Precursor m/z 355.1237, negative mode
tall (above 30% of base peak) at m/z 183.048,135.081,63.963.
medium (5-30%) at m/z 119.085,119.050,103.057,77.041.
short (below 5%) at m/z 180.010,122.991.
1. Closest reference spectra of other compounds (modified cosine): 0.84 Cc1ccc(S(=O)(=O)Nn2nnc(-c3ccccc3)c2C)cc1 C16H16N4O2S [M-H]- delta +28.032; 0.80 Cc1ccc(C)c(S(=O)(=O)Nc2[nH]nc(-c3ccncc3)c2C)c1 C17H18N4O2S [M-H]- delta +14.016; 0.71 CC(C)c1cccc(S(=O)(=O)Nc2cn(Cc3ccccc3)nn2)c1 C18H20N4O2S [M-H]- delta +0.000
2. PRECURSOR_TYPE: [M-H]-
3. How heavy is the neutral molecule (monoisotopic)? 356.1307
4. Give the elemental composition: C18H20N4O2S
5. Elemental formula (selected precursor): C18H19N4O2S-
6. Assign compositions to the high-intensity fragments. 183.048 C9H11O2S-; 119.085 C9H11-; 103.057 C8H7-; 77.041 C6H5-; 63.963 O2S-
7. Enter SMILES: CC(C)c1ccccc1S(=O)(=O)Nc1cn(Cc2ccccc2)nn1
8. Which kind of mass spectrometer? Bruker timsTOF Pro 2
9. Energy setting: 60 eV
10. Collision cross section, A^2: 184.5
